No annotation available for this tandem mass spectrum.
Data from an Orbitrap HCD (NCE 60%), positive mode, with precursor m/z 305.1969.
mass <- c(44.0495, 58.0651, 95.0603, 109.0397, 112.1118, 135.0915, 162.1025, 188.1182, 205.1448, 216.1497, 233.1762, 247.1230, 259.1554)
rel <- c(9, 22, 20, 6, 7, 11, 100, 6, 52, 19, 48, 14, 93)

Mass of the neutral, [M+H]+ basis: 305.1969 - 1.0073 = 304.1896 Da
Within 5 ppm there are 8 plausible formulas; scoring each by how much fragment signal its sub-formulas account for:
C16H24N4O2 -1.0 ppm, 97%
C11H25ClN8 +1.8 ppm, 39%
C11H24F4N4O +3.3 ppm, 30%
C9H21FN10O +4.1 ppm, 72%
C13H25FN4O3 -4.8 ppm, 37%
C16H24N4O2 was retained as the molecular formula: -1.0 ppm, RDBE 7, best fragment agreement.
Going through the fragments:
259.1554 C14H19N4O+, loss of ethanol (C2H6O)
233.1762 C13H21N4+, loss of C3H4O2
205.1448 C11H17N4+, loss of C5H8O2
162.1025 C9H12N3+, loss of C7H13NO2
58.0651 C3H8N+, loss of C13H17N3O2
Suggested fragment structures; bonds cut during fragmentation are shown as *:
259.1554 *C(=O)NC1CCN(c2ncnc3c2CCCC3)CC1
233.1762 *NC1CCN(c2ncnc3c2CCCC3)CC1
Candidate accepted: CCOC(=O)NC1CCN(c2ncnc3c2CCCC3)CC1, C16H24N4O2.
